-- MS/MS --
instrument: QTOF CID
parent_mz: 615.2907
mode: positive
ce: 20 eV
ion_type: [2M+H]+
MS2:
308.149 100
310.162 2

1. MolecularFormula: C16H21NO5
2. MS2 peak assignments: 308.149 C16H22NO5+
